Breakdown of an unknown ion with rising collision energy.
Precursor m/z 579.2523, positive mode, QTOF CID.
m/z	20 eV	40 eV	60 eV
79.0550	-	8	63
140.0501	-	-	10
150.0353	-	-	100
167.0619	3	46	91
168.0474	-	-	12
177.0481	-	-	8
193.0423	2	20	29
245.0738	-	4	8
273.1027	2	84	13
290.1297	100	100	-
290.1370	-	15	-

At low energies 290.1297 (C15H17FN3O2+) dominates the spectrum; 150.0353 (C8H5FNO+) does so at high energies.
Q: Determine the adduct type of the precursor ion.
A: [2M+H]+
Q: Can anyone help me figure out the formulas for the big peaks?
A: 290.1297 C15H17FN3O2+, 167.0619 C8H8FN2O+, 150.0353 C8H5FNO+
Q: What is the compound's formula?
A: C15H16FN3O2
Q: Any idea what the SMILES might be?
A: C1C2C(N)CC(C(=O)NCc3noc4ccc(F)cc34)C12
